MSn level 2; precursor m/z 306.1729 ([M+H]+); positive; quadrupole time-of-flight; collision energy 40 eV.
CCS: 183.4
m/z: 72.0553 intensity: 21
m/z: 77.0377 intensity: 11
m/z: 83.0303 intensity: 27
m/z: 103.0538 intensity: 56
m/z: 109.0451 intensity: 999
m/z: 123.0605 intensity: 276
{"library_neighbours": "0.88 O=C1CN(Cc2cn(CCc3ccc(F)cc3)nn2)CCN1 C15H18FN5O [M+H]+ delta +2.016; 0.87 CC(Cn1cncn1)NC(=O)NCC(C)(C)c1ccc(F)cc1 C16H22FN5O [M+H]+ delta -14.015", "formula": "C15H20FN5O", "rdbe": "8", "name": "N-[1-(4-fluorophenyl)-3,3-dimethylbutyl]-2-(1H-1,2,3,4-tetrazol-1-yl)acetamide", "smiles": "CC(C)(C)CC(NC(=O)Cn1cnnn1)c1ccc(F)cc1"}
